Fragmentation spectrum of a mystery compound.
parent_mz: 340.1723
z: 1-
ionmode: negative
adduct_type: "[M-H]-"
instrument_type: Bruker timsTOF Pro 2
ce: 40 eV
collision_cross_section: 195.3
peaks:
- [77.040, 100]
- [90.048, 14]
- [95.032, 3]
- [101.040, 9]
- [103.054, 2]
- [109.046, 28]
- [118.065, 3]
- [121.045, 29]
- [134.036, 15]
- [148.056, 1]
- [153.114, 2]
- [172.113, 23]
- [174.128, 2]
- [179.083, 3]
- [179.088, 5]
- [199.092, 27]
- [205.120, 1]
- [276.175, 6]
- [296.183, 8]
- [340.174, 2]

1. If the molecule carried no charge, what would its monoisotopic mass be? 341.1791
2. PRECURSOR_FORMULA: C21H23FNO2-
3. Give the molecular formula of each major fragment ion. 121.045 C8H6F-; 109.046 C7H6F-; 77.040 C6H5-
4. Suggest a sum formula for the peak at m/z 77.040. C6H5-
5. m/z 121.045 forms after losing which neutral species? C13H17NO2
6. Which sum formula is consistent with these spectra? C21H24FNO2
7. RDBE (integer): 10
8. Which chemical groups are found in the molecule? carboxylic acid; tertiary amine; benzene ring; aryl fluoride
9. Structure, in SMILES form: O=C(O)c1ccc(CN(CCc2cccc(F)c2)C2CCCC2)cc1
